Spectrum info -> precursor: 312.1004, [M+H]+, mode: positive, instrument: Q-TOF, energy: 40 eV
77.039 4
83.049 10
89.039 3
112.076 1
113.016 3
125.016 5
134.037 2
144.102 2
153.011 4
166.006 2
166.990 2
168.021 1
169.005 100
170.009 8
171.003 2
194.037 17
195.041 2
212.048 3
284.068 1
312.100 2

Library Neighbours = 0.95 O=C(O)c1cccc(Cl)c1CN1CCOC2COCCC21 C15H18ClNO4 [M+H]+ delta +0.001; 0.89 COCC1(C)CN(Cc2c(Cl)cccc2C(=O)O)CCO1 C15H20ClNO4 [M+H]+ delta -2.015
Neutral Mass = 311.0924
Candidate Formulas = C15H18ClNO4 (+2.2 ppm), C13H17N3O4S (-2.7 ppm), C7H16F3N3O7 (-2.9 ppm), C12H15FN5O2P (-5.2 ppm); 49 CHNOPSFCl formulas within 10 ppm
Formula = C15H18ClNO4
Diagnostic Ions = 125.016 = chlorobenzyl, 77.039 = phenyl
Smiles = C1OCCN(Cc2c(Cl)cccc2C(=O)O)C12CCOC2
